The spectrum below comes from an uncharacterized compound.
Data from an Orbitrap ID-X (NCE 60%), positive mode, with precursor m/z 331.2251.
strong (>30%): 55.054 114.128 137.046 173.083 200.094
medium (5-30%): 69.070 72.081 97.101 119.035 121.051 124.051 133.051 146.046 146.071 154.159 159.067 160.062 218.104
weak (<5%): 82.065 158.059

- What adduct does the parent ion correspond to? [M+H]+
- Molecular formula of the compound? C17H26N6O
- 2D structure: CC1CC(C)CN(C(C)(C)CNC(=O)c2ncnc3nc[nH]c23)C1
